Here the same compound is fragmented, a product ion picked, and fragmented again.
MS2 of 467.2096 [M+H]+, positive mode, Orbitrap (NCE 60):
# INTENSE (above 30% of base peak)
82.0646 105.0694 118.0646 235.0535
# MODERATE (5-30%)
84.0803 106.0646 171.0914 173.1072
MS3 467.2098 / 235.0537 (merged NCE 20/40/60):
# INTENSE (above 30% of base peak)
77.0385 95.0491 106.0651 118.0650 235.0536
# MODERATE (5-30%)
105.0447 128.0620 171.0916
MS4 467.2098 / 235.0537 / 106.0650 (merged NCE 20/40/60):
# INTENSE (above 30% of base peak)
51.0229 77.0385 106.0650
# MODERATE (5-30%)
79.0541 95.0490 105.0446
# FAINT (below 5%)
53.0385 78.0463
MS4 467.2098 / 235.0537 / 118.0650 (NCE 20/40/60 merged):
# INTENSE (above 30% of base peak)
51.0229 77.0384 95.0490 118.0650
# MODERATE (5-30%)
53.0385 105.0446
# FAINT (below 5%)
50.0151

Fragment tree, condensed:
C25H31N4O3S+, minus C14H20N2O gives C11H11N2O2S+, minus C4H3NO2S gives C7H8N+
C25H31N4O3S+, minus C14H20N2O gives C11H11N2O2S+, minus C3H3NO2S gives C8H8N+
What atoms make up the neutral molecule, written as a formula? C25H30N4O3S. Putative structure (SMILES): Cc1nn(-c2ccccc2)c(C)c1S(=O)(=O)N1CCC(C(=O)NCCc2ccccc2)CC1.
